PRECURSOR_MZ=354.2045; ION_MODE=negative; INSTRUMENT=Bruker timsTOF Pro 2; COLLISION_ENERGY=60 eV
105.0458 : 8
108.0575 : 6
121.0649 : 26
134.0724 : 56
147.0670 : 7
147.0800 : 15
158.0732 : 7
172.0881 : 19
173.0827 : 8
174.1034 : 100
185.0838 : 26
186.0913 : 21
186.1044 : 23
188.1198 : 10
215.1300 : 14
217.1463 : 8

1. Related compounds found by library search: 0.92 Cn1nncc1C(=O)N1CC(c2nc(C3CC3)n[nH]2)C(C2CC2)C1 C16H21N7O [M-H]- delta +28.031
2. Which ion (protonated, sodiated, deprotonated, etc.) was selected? [M-H]-
3. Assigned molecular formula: C18H25N7O
4. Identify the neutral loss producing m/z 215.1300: C6H9N3O
5. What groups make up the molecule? amide, pyrrolidine
6. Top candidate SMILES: CCn1nnc(C)c1C(=O)N1CC(c2nc(C3CC3)n[nH]2)C(C2CC2)C1
